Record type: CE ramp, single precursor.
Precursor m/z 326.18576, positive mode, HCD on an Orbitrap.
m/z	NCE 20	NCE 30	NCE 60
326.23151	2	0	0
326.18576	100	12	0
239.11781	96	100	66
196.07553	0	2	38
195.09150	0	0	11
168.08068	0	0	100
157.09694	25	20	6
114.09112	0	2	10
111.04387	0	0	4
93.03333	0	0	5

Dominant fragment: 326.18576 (C19H24N3O2+) at low energy, 168.08068 (C12H10N+) at high energy.
Question: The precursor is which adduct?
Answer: [M+H]+
Question: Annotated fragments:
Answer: 239.11781 C15H15N2O+; 196.07553 C13H10NO+; 195.09150 C13H11N2+; 168.08068 C12H10N+; 157.09694 C7H13N2O2+; 114.09112 C6H12NO+
Question: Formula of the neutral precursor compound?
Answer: C19H23N3O2
Question: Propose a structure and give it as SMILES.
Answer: O=C(NCCN1CCOCC1)N(c1ccccc1)c1ccccc1
